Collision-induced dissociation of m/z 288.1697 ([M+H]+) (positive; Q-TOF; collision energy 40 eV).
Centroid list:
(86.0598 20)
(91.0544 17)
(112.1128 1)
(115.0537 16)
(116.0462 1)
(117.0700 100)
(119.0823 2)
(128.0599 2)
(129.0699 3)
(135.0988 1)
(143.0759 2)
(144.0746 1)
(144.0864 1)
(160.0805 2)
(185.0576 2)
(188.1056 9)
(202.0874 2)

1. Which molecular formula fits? C16H21N3O2
2. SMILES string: Cc1noc(C)c1N(C)C(=O)CCC(N)c1ccccc1
